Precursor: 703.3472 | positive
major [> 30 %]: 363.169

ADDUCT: [2M+Na]+
FORMULA: C20H24N2O3
FRAGMENTS: 363.169 C20H24N2NaO3+
RDBE: 10
INSTRUMENT: Bruker timsTOF Pro 2
COLLISION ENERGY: 40 eV
CCS: 256.6
